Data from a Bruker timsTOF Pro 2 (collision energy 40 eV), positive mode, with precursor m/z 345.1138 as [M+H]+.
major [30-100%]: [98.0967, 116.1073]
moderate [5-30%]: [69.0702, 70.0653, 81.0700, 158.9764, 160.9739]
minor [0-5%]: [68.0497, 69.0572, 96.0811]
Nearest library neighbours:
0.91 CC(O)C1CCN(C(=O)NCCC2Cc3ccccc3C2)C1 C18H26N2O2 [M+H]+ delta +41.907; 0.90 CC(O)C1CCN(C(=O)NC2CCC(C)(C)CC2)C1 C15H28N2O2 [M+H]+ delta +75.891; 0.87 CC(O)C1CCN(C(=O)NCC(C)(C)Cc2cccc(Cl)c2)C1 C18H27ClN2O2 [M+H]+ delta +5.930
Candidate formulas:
C16H22Cl2N2O2 (+2.0 ppm), C11H24N2O6S2 (-3.1 ppm), C22H17ClN2 (-4.4 ppm), C17H16F4O3 (+8.6 ppm); 94 CHNOPSFCl formulas within 10 ppm
Which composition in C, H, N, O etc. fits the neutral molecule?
C16H22Cl2N2O2
Determine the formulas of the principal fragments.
116.1073 C6H14NO+; 98.0967 C6H12N+; 69.0702 C5H9+
Motif-indicating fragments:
70.0653 = pyrrolinium (proline/pyrrolidine immonium)
2D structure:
c1cc(Cl)cc(Cl)c1CCCNC(=O)N1CCC(C(C)O)C1
Compound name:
N-[3-(2,4-dichlorophenyl)propyl]-3-(1-hydroxyethyl)pyrrolidine-1-carboxamide
